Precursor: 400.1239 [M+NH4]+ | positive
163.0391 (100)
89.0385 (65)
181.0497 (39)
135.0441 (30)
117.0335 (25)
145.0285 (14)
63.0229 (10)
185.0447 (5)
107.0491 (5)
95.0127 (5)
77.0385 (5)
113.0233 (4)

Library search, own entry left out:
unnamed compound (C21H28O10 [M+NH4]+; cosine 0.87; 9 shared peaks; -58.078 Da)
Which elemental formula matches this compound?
C17H18O10
Top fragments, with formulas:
185.0447 C8H9O5+, 181.0497 C9H9O4+, 163.0391 C9H7O3+, 145.0285 C9H5O2+, 135.0441 C8H7O2+, 117.0335 C8H5O+, 89.0385 C7H5+, 63.0229 C5H3+
Do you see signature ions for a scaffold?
163.0391 = caffeoyl acylium, 77.0385 = phenyl
State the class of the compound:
Hydroxycinnamic acids and derivatives
Assigned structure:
c1c(C=CC(=O)OC2C(O)C=C(C(=O)O)OC2C(O)CO)ccc(O)c1O
Which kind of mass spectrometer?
Orbitrap ID-X, MSn scans merged into one pseudo-MS2
CE:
merged NCE 15/20/40/60
